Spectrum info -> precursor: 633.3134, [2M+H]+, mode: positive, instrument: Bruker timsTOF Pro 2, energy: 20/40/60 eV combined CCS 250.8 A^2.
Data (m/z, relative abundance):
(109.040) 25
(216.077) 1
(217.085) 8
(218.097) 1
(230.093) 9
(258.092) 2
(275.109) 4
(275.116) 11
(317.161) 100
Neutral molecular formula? C16H20N4O3
Molecular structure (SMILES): CC(C)NC(=O)COc1ccc(NC(=O)c2cnn(C)c2)cc1
